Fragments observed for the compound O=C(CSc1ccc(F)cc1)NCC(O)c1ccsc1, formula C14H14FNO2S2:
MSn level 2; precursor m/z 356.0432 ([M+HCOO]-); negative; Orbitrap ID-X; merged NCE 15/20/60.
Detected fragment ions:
m/z = 41.9980; relInt = 15
m/z = 44.9977; relInt = 29
m/z = 90.9854; relInt = 17
m/z = 95.0296; relInt = 4
m/z = 127.0016; relInt = 28
m/z = 141.0172; relInt = 4
m/z = 168.0118; relInt = 6
m/z = 310.0377; relInt = 100
